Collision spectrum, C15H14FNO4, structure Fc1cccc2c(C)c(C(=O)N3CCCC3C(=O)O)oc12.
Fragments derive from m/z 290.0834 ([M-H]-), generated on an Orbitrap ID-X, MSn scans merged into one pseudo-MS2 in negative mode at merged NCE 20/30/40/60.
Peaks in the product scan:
over 30%: m/z 101.0397 [C8H5-], 121.0459 [C8H6F-], 149.0404 [C9H6FO-], 177.0356 [C10H6FO2-], 246.0933 [C14H13FNO2-], 290.0832 [C15H13FNO4-]
5 to 30%: m/z 41.9982 [CNO-], 51.0239 [C4H3-], 75.0240, 111.0253, 135.0252 [C8H4FO-], 187.0566
